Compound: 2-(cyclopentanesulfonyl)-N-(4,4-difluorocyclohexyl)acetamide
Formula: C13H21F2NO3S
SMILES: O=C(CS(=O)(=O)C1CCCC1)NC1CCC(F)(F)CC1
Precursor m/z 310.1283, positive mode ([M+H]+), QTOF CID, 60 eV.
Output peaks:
major, 30-100%: 79.055 99.061 | moderate, 5-30%: 77.040 97.045 98.054 | minor, 0-5%: 84.045 95.030 95.074 96.045 97.048 128.050 134.078 158.098
CCS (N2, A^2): 173.0
